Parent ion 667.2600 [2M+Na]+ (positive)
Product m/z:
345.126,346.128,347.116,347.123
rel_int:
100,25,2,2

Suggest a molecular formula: C16H22N2O3S. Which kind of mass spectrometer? Bruker timsTOF Pro 2. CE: 60 eV. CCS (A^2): 260.0.
